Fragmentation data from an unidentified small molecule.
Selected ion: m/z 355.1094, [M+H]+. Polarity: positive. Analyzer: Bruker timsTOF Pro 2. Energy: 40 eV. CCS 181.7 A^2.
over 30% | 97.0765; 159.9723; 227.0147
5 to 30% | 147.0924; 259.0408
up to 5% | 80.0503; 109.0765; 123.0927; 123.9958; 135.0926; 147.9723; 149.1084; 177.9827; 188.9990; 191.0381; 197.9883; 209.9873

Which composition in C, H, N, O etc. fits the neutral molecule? C16H20Cl2N4O
Annotation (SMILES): COC1CC(c2nc(C)c(C)[nH]2)N(Cc2ncc(Cl)cc2Cl)C1
